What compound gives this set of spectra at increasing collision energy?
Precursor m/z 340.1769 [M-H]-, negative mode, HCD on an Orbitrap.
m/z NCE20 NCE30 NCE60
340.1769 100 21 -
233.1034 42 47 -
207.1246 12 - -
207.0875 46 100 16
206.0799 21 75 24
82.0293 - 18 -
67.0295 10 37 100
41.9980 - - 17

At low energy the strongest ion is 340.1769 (C18H22N5O2-), but at high energy 67.0295 (C3H3N2-) outgrows it.
- Formula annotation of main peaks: 233.1034 C11H13N4O2-, 207.1246 C10H15N4O-, 207.0875 C9H11N4O2-, 206.0799 C9H10N4O2-, 82.0293 C4H4NO-, 67.0295 C3H3N2-, 41.9980 CNO-
- Predicted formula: C18H23N5O2
- Elucidated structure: Cc1ccc(N2CCN(CC(=O)NCCCn3ccnc3)C2=O)cc1
